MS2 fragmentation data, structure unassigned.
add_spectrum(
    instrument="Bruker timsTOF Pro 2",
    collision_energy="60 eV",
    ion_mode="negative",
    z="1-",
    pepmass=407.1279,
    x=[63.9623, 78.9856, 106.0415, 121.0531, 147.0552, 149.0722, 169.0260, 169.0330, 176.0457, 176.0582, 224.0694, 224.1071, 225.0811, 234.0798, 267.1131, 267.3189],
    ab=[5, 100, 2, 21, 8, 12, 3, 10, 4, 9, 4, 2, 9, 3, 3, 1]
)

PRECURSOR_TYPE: [M+HCOO]-. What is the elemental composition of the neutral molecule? C18H22N2O4S. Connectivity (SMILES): N(Cc1ncc(C)c(OC)c1C)C(=O)c1cc(S(C)(=O)=O)ccc1C.
